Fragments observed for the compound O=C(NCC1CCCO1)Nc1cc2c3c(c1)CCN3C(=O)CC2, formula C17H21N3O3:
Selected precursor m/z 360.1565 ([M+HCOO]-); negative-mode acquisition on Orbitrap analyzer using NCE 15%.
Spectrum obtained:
+++ over 30% | 44.998 314.151 [C17H20N3O3-]
++ 5 to 30% | 187.087 [C11H11N2O-] 360.157
